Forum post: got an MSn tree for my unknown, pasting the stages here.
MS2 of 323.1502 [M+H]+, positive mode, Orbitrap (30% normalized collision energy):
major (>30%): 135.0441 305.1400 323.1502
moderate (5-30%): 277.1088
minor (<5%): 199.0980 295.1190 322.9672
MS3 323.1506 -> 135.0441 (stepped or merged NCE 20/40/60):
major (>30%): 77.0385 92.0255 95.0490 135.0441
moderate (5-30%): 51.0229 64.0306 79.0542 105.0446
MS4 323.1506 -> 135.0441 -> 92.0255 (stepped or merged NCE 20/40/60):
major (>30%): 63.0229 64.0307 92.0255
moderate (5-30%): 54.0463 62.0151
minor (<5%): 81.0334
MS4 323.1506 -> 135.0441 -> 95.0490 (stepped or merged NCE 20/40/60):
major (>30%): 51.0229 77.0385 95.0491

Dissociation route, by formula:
C18H19N4O2+ -(C10H12N4)-> C8H7O2+ -(C2H3O)-> C6H4O+
C18H19N4O2+ -(C10H12N4)-> C8H7O2+ -(C2O)-> C6H7O+
formula: C18H18N4O2
smiles: COc1ccccc1C(=O)Nc1cccn2nc(C3CCC3)nc12
name: N-{2-CYCLOBUTYL-[1,2,4]TRIAZOLO[1,5-A]PYRIDIN-8-YL}-2-METHOXYBENZAMIDE
